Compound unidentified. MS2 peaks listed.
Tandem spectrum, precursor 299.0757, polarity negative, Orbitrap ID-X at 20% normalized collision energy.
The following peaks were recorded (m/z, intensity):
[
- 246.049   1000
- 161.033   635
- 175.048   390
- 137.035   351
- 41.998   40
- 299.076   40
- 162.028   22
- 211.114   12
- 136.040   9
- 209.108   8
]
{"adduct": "[M-H]-", "neutral_mass": "300.0834", "precursor_ion": "C12H10F3N4O2-", "fragments": "175.048 C7H6F3N2-; 161.033 C6H4F3N2-; 137.035 C6H5N2O2-; 41.998 CNO-", "diagnostic_ions": "41.998 = cyanate", "formula": "C12H11F3N4O2", "rdbe": "8", "groups": "amide, nitrile, pyridine, trifluoromethyl", "smiles": "CN(CCC#N)C(=O)C(=O)Nc1cc(C(F)(F)F)ccn1"}
